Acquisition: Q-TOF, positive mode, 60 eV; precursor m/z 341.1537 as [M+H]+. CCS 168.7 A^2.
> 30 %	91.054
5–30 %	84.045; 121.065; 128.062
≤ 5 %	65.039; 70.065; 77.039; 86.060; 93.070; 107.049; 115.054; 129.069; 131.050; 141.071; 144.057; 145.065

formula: C16H24N2O4S
fragments: 128.062 C10H8+; 121.065 C8H9O+; 91.054 C7H7+; 86.060 C4H8NO+; 84.045 C4H6NO+
smiles: COc1ccccc1CC1CCCN1S(=O)(=O)N1CCOCC1
name: 4-({2-[(2-methoxyphenyl)methyl]pyrrolidin-1-yl}sulfonyl)morpholine
